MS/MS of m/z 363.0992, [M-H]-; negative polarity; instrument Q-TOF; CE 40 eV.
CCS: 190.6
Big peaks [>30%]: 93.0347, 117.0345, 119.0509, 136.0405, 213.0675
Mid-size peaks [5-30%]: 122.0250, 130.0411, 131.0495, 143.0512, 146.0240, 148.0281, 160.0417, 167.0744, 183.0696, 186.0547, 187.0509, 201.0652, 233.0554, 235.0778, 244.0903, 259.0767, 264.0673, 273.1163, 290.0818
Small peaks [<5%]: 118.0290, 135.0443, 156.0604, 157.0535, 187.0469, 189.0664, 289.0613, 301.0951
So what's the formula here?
C20H16N2O5
Canonical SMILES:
O=C(c1cc(=O)c2ccccc2o1)N(Cc1ccc([N+](=O)[O-])cc1)C1CC1
Which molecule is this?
N-cyclopropyl-N-[(4-nitrophenyl)methyl]-4-oxo-4H-chromene-2-carboxamide
